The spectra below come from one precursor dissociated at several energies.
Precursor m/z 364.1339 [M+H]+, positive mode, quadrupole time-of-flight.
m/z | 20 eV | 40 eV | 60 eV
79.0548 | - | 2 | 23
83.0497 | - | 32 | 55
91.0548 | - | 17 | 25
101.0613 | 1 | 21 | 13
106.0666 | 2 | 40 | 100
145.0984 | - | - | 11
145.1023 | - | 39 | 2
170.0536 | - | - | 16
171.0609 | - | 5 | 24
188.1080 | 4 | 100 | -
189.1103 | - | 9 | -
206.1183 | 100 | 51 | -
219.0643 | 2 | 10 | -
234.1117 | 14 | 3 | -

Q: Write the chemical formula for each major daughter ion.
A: 234.1117 C13H16NO3+, 171.0609 C12H8F+, 101.0613 C5H9O2+, 83.0497 C5H7O+
Q: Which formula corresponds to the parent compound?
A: C19H19F2NO4
Q: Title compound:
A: 4-[2-(3,4-difluorophenoxy)-2-phenylacetamido]-3-methylbutanoic acid
Q: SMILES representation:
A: C(C)(CNC(=O)C(Oc1ccc(F)c(F)c1)c1ccccc1)CC(=O)O
